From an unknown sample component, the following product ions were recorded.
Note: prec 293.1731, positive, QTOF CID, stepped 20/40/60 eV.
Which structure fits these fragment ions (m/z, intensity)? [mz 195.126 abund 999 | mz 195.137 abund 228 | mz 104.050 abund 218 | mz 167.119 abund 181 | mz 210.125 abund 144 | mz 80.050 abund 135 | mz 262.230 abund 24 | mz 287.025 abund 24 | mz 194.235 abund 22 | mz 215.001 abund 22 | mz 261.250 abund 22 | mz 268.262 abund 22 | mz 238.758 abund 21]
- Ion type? [M+H]+
- What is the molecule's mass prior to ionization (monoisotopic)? 292.1648
- m/z 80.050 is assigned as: C5H6N+
- Loss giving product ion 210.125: C3H5N3
- From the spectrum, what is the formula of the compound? C13H20N6O2
- Please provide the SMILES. CCc1nc(CN2CC(OC)CC2c2nc(C)n[nH]2)no1
